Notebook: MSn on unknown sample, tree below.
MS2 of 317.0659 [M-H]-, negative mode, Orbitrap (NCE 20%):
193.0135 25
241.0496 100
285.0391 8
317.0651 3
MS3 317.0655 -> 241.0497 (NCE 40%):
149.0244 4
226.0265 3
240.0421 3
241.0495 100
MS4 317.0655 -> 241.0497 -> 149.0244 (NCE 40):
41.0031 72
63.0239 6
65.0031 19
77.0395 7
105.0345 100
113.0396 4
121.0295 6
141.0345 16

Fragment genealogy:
C16H13O7- -(C2H4O3)-> C14H9O4- -(C6H4O)-> C8H5O3-
Formula	C16H14O7
Np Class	Polyketides; Aromatic polyketides
Name	methyl 2-(2,6-dihydroxy-4-methylbenzoyl)-3,5-dihydroxybenzoate
Smiles	COC(=O)c1cc(O)cc(O)c1C(=O)c1c(O)cc(C)cc1O
